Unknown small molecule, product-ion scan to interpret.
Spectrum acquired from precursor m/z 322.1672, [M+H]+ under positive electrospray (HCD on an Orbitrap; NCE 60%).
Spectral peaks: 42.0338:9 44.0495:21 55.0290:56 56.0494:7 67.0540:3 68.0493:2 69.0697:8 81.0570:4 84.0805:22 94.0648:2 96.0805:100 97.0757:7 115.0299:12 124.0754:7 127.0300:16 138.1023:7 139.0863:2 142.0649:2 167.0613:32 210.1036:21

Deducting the [M+H]+ adduct from the precursor gives 322.1672 - 1.0073 = 321.1599 Da.
Exam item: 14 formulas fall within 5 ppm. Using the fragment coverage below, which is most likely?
C15H20FN5O2 -0.6 ppm, 100%
C10H21ClFN9 +2.1 ppm, 88%
C16H24N3O2P -2.1 ppm, 100%
C18H19N5O +3.0 ppm, 82%
C12H21F2N5O3 -4.1 ppm, 84%
Equal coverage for C15H20FN5O2 and C16H24N3O2P in the MS/MS; the formula we report is C15H20FN5O2 (-0.6 ppm, RDBE 8).
Here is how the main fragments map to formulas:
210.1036 C10H13FN3O+, loss of C5H8N2O
167.0613 C8H8FN2O+, loss of C7H13N3O
127.0300 C5H4FN2O+, loss of C10H17N3O
96.0805 C6H10N+, loss of C9H11FN4O2
84.0805 C5H10N+, loss of C10H11FN4O2; tetrahydropyridinium (piperidine type)
55.0290 C2H3N2+, loss of C13H18FN3O2
44.0495 C2H6N+, loss of C13H15FN4O2
Interpreted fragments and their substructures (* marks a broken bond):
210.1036 *CN1CCC(Oc2ncc(F)cn2)CC1
127.0300 *C(*)Oc1ncc(F)cn1
96.0805 *CN1CCC(*)CC1
84.0805 *C1CCN(*)CC1
It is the C15H20FN5O2 compound drawn as CC(C)c1noc(CN2CCC(Oc3ncc(F)cn3)CC2)n1.
